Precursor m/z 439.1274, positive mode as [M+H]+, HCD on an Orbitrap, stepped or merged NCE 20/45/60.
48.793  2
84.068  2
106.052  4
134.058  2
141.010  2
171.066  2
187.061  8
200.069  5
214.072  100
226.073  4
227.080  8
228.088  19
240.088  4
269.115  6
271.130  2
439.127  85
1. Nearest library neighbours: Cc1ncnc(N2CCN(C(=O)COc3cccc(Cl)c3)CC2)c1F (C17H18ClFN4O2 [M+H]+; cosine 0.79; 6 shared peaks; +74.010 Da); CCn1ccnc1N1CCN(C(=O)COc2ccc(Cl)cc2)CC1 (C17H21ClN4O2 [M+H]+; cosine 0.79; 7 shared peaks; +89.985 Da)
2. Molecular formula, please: C21H19ClN6O3
3. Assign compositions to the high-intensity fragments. 228.088 C11H10N5O+; 214.072 C10H8N5O+; 187.061 C9H7N4O+
4. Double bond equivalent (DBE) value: 15
5. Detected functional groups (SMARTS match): amide; benzene ring; piperazine; furan; aryl chloride
6. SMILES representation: O=C(COc1ccc(Cl)cc1)N1CCN(c2ccc3nnc(-c4ccco4)n3n2)CC1
